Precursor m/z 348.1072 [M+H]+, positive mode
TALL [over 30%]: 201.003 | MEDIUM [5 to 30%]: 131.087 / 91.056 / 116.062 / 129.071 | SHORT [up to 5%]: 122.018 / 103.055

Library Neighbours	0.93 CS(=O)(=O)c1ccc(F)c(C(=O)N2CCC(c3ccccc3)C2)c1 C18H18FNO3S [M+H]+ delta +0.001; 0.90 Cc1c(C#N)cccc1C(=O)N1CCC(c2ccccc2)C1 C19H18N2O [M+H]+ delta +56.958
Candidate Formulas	C18H18FNO3S (+2.2 ppm), C15H17ClF3N3O (-3.7 ppm), C10H17ClF3N5O3 (+7.8 ppm); 83 CHNOPSFCl formulas within 10 ppm
Formula	C18H18FNO3S
Rdbe	10
Smiles	CS(=O)(=O)c1ccc(F)c(C(=O)N2CCCC2c2ccccc2)c1
Instrument	Bruker timsTOF Pro 2
Collision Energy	40 eV
Ccs	181.3
